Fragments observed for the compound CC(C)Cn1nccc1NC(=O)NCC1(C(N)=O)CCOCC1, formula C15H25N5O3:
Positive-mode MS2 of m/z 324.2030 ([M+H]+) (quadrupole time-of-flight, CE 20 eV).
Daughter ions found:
INTENSE, 30-100%: 159.114 166.098
MODERATE, 5-30%: 110.036 142.087 279.182 307.177 324.203
CCS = 177.6
